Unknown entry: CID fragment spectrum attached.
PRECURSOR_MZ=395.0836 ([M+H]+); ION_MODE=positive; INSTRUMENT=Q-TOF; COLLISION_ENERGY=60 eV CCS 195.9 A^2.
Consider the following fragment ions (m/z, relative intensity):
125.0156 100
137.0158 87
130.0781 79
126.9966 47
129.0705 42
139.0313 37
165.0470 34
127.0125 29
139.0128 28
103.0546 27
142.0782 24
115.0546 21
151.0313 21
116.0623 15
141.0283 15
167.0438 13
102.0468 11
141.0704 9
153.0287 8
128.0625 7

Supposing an [M+H]+ ion, M works out to 395.0836 - 1.0073 = 394.0763 Da.
Of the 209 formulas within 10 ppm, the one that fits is C18H19ClN2O4S (+2.3 ppm, RDBE 10).
Annotated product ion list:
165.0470 C10H10Cl+, loss of C8H10N2O4S
139.0313 C8H8Cl+, loss of C10H12N2O4S
137.0158 C8H6Cl+, loss of C10H14N2O4S
130.0781 C10H10+, loss of C8H10ClN2O4S
129.0705 C10H9+, loss of C8H11ClN2O4S
126.9966 C4H3N2OS+, loss of C14H17ClO3
125.0156 C7H6Cl+, loss of C11H14N2O4S; chlorobenzyl
Conclusion: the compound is c1(Cl)ccc(C2(C(=O)Nc3nc(C(=O)OCC)cs3)CCOCC2)cc1, formula C18H19ClN2O4S.
